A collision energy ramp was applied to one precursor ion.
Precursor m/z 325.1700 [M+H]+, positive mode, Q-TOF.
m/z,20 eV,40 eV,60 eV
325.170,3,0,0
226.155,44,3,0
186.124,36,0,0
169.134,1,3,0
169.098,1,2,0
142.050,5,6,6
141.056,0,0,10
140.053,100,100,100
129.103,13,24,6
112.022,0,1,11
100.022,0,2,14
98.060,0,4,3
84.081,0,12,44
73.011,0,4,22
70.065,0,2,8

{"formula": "C15H24N4O2S", "name": "2-{[2-(4-methyl-1,3-thiazol-2-yl)propan-2-yl]amino}-N-(2-oxoazepan-3-yl)acetamide", "smiles": "Cc1csc(C(C)(C)NCC(=O)NC2CCCCNC2=O)n1"}
